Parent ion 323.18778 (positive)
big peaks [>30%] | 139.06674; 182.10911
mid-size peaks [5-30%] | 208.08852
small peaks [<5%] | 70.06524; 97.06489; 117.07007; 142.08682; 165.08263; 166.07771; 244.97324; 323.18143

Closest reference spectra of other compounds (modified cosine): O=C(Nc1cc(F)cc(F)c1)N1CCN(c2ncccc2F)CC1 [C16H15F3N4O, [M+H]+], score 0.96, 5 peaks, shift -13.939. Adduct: [M+H]+. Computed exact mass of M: 322.1805. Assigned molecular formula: C16H23FN4O2. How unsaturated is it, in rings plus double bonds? 7. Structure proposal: CC1(CNC(=O)N2CCN(c3ncccc3F)CC2)CCOC1. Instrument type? Orbitrap ID-X. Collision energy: NCE 30.
